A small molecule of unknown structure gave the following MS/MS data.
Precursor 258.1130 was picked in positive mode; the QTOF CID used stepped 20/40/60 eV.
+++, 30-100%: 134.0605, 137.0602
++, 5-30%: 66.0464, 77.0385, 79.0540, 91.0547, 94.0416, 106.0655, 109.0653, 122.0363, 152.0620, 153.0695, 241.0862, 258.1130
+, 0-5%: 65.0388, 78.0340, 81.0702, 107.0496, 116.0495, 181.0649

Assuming [M+H]+, subtracting the adduct gives 258.1130 - 1.0073 = 257.1057 Da for the neutral.
For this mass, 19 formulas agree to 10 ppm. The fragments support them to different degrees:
C15H15NO3 +2.1 ppm, 100%
C10H16ClN5O +5.4 ppm, 95%
C9H16N5O2P +6.1 ppm, 98%
C8H12FN7O2 +8.1 ppm, 100%
Tied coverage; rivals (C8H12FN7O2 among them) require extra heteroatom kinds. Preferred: C15H15NO3, +2.1 ppm, RDBE 9.
Fragments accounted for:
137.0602 C8H9O2+, loss of C7H7NO
134.0605 C8H8NO+, loss of C7H8O2
122.0363 C7H6O2+, loss of C8H10NO
94.0416 C6H6O+, loss of C9H10NO2
77.0385 C6H5+, loss of C9H11NO3; phenyl
Proposed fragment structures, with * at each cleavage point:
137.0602 *COc1ccccc1OC
134.0605 *Cc1cccc(C(N)=O)c1
122.0363 *Oc1ccccc1OC
Match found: C15H15NO3 / COc1ccccc1OCc1cccc(C(N)=O)c1
